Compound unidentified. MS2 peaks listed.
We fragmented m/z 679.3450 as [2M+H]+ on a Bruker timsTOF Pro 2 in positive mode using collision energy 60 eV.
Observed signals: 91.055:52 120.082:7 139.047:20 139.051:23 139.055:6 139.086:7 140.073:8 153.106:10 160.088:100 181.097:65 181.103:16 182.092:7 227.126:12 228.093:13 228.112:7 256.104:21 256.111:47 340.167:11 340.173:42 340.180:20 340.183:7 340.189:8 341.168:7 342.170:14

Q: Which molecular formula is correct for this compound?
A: C18H21N5O2
Q: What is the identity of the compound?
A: N-[3-(1H-imidazol-2-yl)phenyl]-4-(3-propyl-1,2,4-oxadiazol-5-yl)butanamide
Q: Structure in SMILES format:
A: CCCc1noc(CCCC(=O)Nc2cccc(-c3ncc[nH]3)c2)n1
